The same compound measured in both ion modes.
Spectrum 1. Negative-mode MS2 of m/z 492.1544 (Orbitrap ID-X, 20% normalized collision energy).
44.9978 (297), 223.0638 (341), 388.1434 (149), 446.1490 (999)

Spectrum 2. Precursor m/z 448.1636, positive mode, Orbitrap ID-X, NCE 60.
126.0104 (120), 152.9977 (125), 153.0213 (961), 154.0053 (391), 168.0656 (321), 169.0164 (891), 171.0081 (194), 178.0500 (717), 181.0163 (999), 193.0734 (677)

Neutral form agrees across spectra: 447.1562 from 492.1544 as [M+HCOO]-; 447.1563 from 448.1636 as [M+H]+.
Neutral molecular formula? C22H26ClN3O5
Assign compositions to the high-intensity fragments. from the [M+HCOO]- precursor, 446.1490 C22H25ClN3O5-; 388.1434 C20H23ClN3O3-; 223.0638 C11H12ClN2O-
Predicted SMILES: COc1cc(NC(=O)Cn2c3ccc(Cl)cc3c(=O)n2C(C)(C)C)cc(OC)c1OC
